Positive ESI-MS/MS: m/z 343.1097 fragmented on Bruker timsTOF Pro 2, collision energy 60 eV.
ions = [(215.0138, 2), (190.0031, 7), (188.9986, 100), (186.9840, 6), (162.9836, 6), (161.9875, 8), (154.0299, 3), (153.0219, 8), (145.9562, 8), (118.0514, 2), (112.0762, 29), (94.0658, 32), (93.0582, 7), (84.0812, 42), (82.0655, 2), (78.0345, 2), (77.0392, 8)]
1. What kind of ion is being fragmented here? [M+H]+
2. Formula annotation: C15H20Cl2N4O
3. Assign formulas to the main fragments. 188.9986 C7H7Cl2N2+; 94.0658 C6H8N+; 84.0812 C5H10N+
4. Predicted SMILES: O=C(C1CCNCC1)N1CCN(c2ncc(Cl)cc2Cl)CC1
5. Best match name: 1-(3,5-dichloropyridin-2-yl)-4-(piperidine-4-carbonyl)piperazine
